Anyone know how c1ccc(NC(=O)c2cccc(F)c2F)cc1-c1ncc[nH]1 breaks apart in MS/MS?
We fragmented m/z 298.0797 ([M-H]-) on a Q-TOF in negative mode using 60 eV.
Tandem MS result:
93.0152:100 73.0085:37[C6H-] 141.0460:23[C9H5N2-] 113.0217:21[C6H3F2-] 184.0517:14[C10H6N3O-]
Ion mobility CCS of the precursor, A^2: 169.1
